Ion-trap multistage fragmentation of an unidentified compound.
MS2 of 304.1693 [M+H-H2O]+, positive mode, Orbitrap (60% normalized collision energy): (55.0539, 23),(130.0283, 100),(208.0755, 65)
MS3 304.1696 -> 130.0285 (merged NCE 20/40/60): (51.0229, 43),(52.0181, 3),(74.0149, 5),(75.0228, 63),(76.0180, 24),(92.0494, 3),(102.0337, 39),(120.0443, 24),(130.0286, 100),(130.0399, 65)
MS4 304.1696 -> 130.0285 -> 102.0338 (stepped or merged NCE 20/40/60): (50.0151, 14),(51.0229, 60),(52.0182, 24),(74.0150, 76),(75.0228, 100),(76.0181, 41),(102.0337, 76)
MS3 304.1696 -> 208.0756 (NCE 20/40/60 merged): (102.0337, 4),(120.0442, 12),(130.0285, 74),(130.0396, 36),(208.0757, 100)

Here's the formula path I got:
C21H22NO+ -(C13H18)-> C8H4NO+ -(CO)-> C7H4N+
C21H22NO+ -(C7H12)-> C14H10NO+
{"formula": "C21H23NO2", "smiles": "CC1CCC(N2C(=O)c3ccccc3C2(O)c2ccccc2)CC1", "name": "3-hydroxy-2-(4-methylcyclohexyl)-3-phenyl-1-isoindolinone"}
